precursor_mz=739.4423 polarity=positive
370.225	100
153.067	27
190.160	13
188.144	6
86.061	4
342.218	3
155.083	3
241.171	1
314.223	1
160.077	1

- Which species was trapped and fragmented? [2M+H]+
- Composition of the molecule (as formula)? C20H27N5O2
- What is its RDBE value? 10
- Inferred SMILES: CN(C)C(=O)Cn1cc(C(=O)N2CCc3ccc(C(C)(C)C)cc3C2)nn1
- MS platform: Bruker timsTOF Pro 2
- Collision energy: stepped 20/40/60 eV
- Collision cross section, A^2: 282.4
